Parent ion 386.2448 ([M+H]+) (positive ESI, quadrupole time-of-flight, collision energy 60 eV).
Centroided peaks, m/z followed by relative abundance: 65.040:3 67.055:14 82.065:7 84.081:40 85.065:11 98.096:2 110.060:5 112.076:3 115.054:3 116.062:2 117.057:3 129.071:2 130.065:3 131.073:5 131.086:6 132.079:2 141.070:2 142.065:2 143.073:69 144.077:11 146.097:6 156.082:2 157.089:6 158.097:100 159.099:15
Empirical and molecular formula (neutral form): C22H31N3O3. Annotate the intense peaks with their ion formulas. 158.097 C11H12N+, 143.073 C10H9N+, 85.065 C5H9O+, 84.081 C5H10N+, 67.055 C5H7+. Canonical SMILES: Cc1cccc2[nH]cc(CCNC(=O)N3CCC(OCC4CCCO4)CC3)c12.
